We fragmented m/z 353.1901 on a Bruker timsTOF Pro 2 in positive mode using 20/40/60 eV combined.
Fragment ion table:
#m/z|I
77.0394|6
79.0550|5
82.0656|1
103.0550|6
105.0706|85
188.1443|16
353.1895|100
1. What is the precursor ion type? [M+H]+
2. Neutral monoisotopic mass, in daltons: 352.1821
3. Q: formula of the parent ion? C18H29N2O3S+
4. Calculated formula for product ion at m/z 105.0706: C8H9+
5. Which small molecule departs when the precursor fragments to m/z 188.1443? C5H11NO3S
6. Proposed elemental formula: C18H28N2O3S
7. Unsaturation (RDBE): 6
8. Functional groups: tertiary amine, sulfonamide, benzene ring, piperidine
9. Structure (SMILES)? Cc1ccccc1CN1CCC(NS(=O)(=O)CC2CCCO2)CC1
